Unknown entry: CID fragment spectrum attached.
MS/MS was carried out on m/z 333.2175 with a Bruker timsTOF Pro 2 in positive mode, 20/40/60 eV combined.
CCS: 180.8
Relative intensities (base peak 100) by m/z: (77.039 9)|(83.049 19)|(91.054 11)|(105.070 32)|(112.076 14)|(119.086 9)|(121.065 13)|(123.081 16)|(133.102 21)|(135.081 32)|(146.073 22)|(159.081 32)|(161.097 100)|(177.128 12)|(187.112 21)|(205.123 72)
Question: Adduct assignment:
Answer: [M+H]+
Question: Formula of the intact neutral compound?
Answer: C19H28N2O3
Question: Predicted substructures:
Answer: urea; benzene ring
Question: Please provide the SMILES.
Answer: Cc1ccc(CNC(=O)N(C)C2CCC2)c(OCC2CCCO2)c1
Question: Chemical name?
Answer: 3-cyclobutyl-3-methyl-1-({4-methyl-2-[(oxolan-2-yl)methoxy]phenyl}methyl)urea
